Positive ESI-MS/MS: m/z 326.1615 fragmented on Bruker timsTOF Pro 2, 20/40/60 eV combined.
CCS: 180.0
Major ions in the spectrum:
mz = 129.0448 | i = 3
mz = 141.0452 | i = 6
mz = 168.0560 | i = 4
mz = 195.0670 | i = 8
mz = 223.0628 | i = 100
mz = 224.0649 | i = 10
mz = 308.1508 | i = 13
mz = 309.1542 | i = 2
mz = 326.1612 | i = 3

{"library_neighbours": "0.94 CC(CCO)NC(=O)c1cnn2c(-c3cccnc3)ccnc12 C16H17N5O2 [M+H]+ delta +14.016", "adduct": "[M+H]+", "neutral_mass": "325.1539", "candidate_formulas": "C17H19N5O2 (+1.1 ppm), C13H24FNO7 (+1.7 ppm), C14H20FN5O3 (-2.4 ppm), C16H24ClN3O2 (-4.6 ppm), C10H24FN7S2 (+7.3 ppm); 30 CHNOPSFCl formulas within 10 ppm", "formula": "C17H19N5O2", "fragments": "308.1508 C17H18N5O+, 223.0628 C12H7N4O+, 195.0670 C11H7N4+", "smiles": "CCC(C)(O)CNC(=O)c1cnn2c(-c3cccnc3)ccnc12"}
